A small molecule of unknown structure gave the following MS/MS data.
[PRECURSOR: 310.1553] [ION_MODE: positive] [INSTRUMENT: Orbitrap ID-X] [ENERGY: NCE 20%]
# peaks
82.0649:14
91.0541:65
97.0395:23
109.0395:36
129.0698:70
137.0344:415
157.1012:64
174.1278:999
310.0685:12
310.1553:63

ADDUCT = [M+H]+
FORMULA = C18H19N3O2
SMILES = O=C(Cn1ncccc1=O)N1CC2(CC(c3ccccc3)C2)C1
